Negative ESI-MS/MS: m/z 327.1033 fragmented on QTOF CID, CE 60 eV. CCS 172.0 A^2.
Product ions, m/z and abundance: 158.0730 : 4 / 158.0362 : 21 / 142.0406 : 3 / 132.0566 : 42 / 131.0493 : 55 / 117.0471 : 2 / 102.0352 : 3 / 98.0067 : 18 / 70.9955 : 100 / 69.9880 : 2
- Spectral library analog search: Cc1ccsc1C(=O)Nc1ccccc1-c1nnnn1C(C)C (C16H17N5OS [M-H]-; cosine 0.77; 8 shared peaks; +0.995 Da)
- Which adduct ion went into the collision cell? [M-H]-
- Monoisotopic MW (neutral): 328.1106
- Formulas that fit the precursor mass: C15H16N6OS (-0.2 ppm), C17H19F3OS (-0.9 ppm), C11H19ClF2N4O3 (-2.4 ppm), C13H21N4O2PS (-5.2 ppm), C14H27Cl2O2P (-6.1 ppm); 66 CHNOPSFCl formulas within 10 ppm
- Formula: C15H16N6OS
- Assign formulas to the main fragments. 158.0730 C9H8N3-; 102.0352 C7H4N-; 98.0067 C4H4NS-
- Output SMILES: Cc1ncsc1C(=O)Nc1ccccc1-c1nnnn1C(C)C
